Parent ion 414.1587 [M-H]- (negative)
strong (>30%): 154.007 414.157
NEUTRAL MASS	415.1663
CANDIDATE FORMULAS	C22H26ClN3O3 (-0.7 ppm), C16H30FNO8S (-3.9 ppm), C15H31ClFN5OS2 (+4.1 ppm), C15H28F2N3O6P (-5.8 ppm), C17H32ClFNO5P (-7.4 ppm); 122 CHNOPSFCl formulas within 10 ppm
FORMULA	C22H26ClN3O3
SMILES	CN(Cc1ccccc1N1CCOCC1)C(=O)CCNC(=O)c1ccc(Cl)cc1
INSTRUMENT	Bruker timsTOF Pro 2
COLLISION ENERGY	20 eV
CCS	203.6
